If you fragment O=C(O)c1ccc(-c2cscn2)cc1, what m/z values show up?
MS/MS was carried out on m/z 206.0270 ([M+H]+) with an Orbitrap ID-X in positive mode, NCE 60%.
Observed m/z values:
89.0383 (3, C7H5+), 91.0539 (100), 133.0105 (2), 134.0182 (8), 135.0261 (13), 160.0214 (6, C9H6NS+), 162.0370 (3, C9H8NS+)
